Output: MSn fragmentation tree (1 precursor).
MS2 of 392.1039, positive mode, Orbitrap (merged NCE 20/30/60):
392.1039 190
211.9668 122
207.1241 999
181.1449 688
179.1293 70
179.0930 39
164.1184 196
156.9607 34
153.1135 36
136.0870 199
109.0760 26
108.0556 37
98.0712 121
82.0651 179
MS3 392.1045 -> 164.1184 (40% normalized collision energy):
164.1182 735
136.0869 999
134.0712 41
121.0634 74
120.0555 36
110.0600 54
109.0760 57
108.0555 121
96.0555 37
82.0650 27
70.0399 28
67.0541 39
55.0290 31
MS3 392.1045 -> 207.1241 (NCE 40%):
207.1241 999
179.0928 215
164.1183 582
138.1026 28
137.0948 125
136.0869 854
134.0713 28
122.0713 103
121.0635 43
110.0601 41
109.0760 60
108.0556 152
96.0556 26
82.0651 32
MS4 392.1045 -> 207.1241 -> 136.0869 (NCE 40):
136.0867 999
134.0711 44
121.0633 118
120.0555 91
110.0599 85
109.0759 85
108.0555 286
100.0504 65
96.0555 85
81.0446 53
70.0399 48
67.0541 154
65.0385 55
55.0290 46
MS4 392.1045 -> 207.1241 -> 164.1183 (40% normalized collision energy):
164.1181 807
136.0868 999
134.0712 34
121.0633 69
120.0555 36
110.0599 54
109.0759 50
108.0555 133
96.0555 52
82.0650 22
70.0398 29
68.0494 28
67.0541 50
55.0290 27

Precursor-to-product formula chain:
C18H20Cl2N5O+ -(C9H6Cl2N2O)-> C9H14N3+
C18H20Cl2N5O+ -(C8H5Cl2N)-> C10H15N4O+ -(C3H5NO)-> C7H10N3+
C18H20Cl2N5O+ -(C8H5Cl2N)-> C10H15N4O+ -(CHNO)-> C9H14N3+
Which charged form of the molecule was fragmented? [M+H]+. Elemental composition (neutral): C18H19Cl2N5O. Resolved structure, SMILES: CCn1cnnc1C1CCN(C(=O)c2cc3c(Cl)c(Cl)ccc3[nH]2)CC1.
